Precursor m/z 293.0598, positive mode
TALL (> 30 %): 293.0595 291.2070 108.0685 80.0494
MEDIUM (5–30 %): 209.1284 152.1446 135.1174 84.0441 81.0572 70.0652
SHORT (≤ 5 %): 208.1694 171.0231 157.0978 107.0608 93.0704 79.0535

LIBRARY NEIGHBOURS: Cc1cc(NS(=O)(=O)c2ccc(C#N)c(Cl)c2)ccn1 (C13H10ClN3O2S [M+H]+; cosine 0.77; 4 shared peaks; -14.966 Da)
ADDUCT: [M+H]+
NEUTRAL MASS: 292.0518
FORMULA: C13H12N2O4S
FRAGMENTS: 108.0685 C6H8N2+, 107.0608 C6H7N2+, 80.0494 C5H6N+
SMILES: Cc1cncc(NS(=O)(=O)c2ccc3c(c2)OCO3)c1
INSTRUMENT: Bruker timsTOF Pro 2
COLLISION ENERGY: stepped 20/40/60 eV
CCS: 168.2
